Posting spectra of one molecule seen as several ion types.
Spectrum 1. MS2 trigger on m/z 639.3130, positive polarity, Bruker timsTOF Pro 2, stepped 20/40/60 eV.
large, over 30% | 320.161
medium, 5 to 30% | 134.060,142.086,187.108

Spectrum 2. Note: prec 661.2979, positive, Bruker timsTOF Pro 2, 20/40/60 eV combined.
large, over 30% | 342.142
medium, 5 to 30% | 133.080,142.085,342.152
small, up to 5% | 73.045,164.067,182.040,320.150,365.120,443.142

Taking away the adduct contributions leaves 319.1529 from 639.3130 as [2M+H]+; 319.1543 from 661.2979 as [2M+Na]+.
1. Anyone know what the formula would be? C16H21N3O4
2. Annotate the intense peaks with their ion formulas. from the [2M+H]+ precursor, 320.161 C16H22N3O4+; 187.108 C8H15N2O3+; 142.086 C7H12NO2+; 134.060 C8H8NO+
3. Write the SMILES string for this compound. Cc1ccncc1CC(=O)NC1CCCCN(CC(=O)O)C1=O
